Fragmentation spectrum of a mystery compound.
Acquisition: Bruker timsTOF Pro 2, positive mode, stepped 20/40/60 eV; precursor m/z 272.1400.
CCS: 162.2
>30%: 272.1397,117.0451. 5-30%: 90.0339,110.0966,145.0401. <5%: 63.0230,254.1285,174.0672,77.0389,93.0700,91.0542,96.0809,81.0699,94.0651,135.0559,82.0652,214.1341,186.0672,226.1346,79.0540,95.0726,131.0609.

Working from [M+H]+: M = 272.1400 - 1.0073 = 271.1327 Da.
Only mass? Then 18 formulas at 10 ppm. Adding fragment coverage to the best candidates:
C8H17N9S -0.1 ppm, 88%
C15H17N3O2 +2.4 ppm, 100%
C8H14FN9O +8.1 ppm, 95%
m/z 226.1346 fits C14H16N3+ from C15H17N3O2 but has no sub-formula in C8H14FN9O.
We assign C15H17N3O2, which fits the MS/MS peaks best (+2.4 ppm; RDBE = 9).
The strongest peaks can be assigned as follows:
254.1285 C15H16N3O+, loss of water (H2O)
174.0672 C9H8N3O+, loss of C6H10O
145.0401 C8H5N2O+, loss of C7H13NO
117.0451 C7H5N2+, loss of C8H13NO2
110.0966 C7H12N+, loss of C8H6N2O2
90.0339 C6H4N+, loss of C9H14N2O2
63.0230 C5H3+, loss of C10H15N3O2
Bond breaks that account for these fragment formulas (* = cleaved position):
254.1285 *CC1CCCN(C(=O)c2ccc(C#N)c(C)n2)C1C*
174.0672 *CN(*)C(=O)c1ccc(C#N)c(C)n1
145.0401 *C(=O)c1ccc(C#N)c(C)n1
117.0451 *c1ccc(C#N)c(C)n1
The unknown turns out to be 6-[(4aR,7aS)-octahydrofuro[3,4-b]pyridine-1-carbonyl]-2-methylpyridine-3-carbonitrile; its formula is C15H17N3O2 and its SMILES is Cc1nc(C(=O)N2CCCC3COCC32)ccc1C#N.
WARNING: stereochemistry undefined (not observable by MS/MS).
